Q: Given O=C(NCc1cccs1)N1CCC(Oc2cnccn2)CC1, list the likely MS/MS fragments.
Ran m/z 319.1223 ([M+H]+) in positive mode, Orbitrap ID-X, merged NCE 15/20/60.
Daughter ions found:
[97.0105, 999]
[84.0806, 605]
[110.0599, 459]
[139.0866, 449]
[55.0540, 271]
[67.0539, 253]
[56.0492, 247]
[223.0904, 233]
[127.0865, 148]
[180.9843, 87]
